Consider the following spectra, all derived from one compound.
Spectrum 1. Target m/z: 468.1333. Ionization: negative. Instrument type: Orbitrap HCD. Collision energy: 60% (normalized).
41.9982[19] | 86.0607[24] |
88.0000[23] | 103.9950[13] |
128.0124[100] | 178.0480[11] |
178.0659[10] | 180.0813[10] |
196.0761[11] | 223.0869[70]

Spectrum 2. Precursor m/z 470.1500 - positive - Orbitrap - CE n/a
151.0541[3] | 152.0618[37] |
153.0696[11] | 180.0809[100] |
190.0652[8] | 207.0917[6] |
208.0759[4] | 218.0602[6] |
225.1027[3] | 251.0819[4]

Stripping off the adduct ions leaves 469.1406 from 468.1333 as [M-H]-, 469.1427 from 470.1500 as [M+H]+.
formula: C22H20F5N3O3
fragments: from the [M-H]- precursor, 128.0124 C3H2F4N-; 103.9950 C3F2NO-; 88.0000 C3F2N-; 86.0607 C4H8NO-; 41.9982 CNO-
smiles: CC(C)(C(=O)NCC(F)(F)C(F)(F)F)C(=O)NC1C(=O)Nc2ccccc2-c2ccccc21
